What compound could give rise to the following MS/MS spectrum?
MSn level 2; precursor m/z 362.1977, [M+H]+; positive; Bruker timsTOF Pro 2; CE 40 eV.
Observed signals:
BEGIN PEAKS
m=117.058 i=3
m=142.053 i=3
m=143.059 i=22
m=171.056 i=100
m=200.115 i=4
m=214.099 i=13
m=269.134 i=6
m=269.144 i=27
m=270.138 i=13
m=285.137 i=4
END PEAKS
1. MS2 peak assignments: 214.099 C12H12N3O+, 171.056 C10H7N2O+, 143.059 C9H7N2+, 142.053 C9H6N2+, 117.058 C8H7N+
2. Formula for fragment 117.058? C8H7N+
3. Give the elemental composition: C21H23N5O
4. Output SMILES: O=C(c1ccc(-n2ccnc2)cc1)N1CCN(CCc2ccncc2)CC1
